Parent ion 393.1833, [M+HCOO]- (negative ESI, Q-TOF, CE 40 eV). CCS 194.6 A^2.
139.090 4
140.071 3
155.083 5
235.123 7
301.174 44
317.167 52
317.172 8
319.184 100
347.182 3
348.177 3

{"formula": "C19H25FN2O3", "smiles": "N(CC1(Cc2ccc(F)cc2)CC1)C(=O)CN1CCCCC(O)C1=O"}
